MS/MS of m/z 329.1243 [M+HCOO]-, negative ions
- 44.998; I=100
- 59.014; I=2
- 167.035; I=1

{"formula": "C14H20O6", "fragments": "44.998 CHO2-", "smiles": "OCC1OC(OCCc2ccccc2)C(O)C(O)C1O", "instrument": "Orbitrap ID-X", "collision_energy": "NCE 60%"}
